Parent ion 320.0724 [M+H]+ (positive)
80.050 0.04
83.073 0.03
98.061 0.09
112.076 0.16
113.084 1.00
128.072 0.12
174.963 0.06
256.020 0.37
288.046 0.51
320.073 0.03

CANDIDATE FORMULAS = C13H18ClNO4S (+1.9 ppm), C15H9N7S (+3.5 ppm), C7H10F5N7S (+4.0 ppm), C14H8F3N5O (-9.3 ppm); 73 CHNOPSFCl formulas within 10 ppm
FORMULA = C13H18ClNO4S
NAME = (2S,4S)-1-(3-chlorobenzenesulfonyl)-4-methoxy-2-(methoxymethyl)pyrrolidine
SMILES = c1(S(=O)(=O)N2CC(OC)CC2COC)cccc(Cl)c1
INSTRUMENT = Bruker timsTOF Pro 2
COLLISION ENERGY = 20 eV
CCS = 162.9
